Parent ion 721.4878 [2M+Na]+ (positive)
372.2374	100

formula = C18H31N5O2
fragments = 372.2374 C18H31N5NaO2+
instrument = Bruker timsTOF Pro 2
collision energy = 40 eV
ccs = 263.3
